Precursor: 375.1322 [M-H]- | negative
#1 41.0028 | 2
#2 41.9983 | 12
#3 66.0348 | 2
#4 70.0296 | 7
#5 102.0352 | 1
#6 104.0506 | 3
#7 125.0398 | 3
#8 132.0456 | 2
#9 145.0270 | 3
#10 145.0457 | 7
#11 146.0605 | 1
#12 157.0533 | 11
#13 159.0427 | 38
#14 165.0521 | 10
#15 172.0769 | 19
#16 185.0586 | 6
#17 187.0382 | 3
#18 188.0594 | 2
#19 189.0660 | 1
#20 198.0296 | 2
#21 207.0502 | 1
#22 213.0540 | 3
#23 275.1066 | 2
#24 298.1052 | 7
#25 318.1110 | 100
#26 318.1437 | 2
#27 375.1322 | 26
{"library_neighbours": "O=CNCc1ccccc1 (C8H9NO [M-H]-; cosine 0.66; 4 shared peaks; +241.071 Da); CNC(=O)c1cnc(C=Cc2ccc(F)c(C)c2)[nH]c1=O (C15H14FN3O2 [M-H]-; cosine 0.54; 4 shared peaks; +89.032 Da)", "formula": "C20H19F3N2O2", "rdbe": "11", "smiles": "CNC(=O)C(NC(=O)C1CC1c1ccc(C(F)(F)F)cc1)c1ccccc1", "instrument": "Orbitrap ID-X, MSn scans merged into one pseudo-MS2", "collision_energy": "NCE 20/30/40/60 merged"}
